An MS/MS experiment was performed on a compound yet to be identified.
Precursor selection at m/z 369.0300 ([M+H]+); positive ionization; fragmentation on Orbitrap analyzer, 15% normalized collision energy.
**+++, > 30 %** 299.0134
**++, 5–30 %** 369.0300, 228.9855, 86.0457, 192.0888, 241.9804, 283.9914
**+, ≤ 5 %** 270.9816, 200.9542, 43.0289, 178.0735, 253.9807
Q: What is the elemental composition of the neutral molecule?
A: C12H13BrN6O3
Q: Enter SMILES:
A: CCOc1cc(C=Nn2nnnc2N)c(Br)cc1OC(C)=O
